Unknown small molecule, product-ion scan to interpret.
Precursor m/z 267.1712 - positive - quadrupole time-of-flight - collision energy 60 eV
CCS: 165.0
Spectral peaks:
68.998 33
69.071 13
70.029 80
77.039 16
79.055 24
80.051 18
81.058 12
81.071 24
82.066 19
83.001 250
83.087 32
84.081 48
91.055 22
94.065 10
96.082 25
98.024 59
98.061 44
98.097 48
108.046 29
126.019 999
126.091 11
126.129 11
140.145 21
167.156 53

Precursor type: [M+H]+. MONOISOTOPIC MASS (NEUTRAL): 266.1630. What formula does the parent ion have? C14H23N2O3+. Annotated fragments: 126.019 C5H4NO3+; 98.024 C4H4NO2+; 84.081 C5H10N+; 83.001 C3HNO2+; 70.029 C3H4NO+. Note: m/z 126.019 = C5H4NO3+. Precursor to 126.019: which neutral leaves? C9H19N. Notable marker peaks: 84.081 = tetrahydropyridinium (piperidine type). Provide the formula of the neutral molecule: C14H22N2O3. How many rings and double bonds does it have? 5. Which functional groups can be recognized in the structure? amide, methoxy, piperidine. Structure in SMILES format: N1(C(=O)c2cc(OC)no2)CCC(CC(C)C)CC1.
